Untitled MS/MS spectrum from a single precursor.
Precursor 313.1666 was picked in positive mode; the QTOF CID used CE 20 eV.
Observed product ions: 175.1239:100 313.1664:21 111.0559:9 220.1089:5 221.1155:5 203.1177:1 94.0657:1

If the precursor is [M+H]+, then M = 313.1666 - 1.0073 = 312.1593 Da.
Mass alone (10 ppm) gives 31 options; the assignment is C17H20N4O2, error +2.2 ppm, RDBE 10.
Key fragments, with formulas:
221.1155 C11H15N3O2+, loss of C6H6N
220.1089 C11H14N3O2+, loss of C6H7N
175.1239 C11H15N2+, loss of C6H6N2O2
111.0559 C5H7N2O+, loss of C12H14N2O
Structural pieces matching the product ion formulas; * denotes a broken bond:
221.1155 *N1CCCCC1C(=O)Nc1ncccc1O
220.1089 *N1CCCCC1C(=O)Nc1ncccc1O
175.1239 *C1CCCCN1Cc1cccnc1
111.0559 *Nc1ncccc1O
So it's O=C(Nc1ncccc1O)C1CCCCN1Cc1cccnc1, which fits C17H20N4O2.
